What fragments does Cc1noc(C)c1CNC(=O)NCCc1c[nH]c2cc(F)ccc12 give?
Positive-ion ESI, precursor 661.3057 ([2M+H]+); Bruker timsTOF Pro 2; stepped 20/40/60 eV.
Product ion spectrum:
[
98.060[360]
110.060[116]
150.070[20]
162.072[448]
191.097[90]
205.078[272]
234.104[134]
331.156[1000]
]
Collision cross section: 241.2
